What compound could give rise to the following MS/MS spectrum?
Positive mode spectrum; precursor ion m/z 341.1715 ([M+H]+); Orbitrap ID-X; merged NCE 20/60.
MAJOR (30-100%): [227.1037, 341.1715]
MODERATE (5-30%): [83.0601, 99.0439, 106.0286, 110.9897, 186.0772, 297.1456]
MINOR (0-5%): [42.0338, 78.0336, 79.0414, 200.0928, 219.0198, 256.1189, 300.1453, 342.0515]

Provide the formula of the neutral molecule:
C17H20N6O2
Structure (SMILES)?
Cc1nccn1-c1cc(N2CCC3(CC2)OCCO3)nc2ccnn12
